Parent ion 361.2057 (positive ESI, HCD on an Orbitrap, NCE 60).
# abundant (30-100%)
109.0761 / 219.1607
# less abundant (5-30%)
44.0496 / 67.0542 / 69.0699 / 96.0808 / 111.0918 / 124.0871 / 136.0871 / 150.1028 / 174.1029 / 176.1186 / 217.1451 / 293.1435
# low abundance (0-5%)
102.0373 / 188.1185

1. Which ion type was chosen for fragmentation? [M+H]+
2. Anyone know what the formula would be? C19H28N4OS
3. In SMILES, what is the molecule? Cc1ncnc(N2CC3CN(C(=O)CSC4CCCC4)CC3C2)c1C
